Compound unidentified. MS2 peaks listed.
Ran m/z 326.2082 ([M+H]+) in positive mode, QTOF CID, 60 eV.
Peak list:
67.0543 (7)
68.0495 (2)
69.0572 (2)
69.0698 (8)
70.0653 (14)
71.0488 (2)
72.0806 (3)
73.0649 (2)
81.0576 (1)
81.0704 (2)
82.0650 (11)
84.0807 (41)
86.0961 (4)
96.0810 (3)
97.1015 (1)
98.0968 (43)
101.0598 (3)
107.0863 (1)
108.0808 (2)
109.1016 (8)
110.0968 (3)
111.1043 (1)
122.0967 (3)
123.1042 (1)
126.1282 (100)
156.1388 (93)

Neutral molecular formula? C16H27N3O4
Top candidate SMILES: COC1(c2nnc(CN3CC(C)(C)OC(C)(C)C3)o2)CCOC1
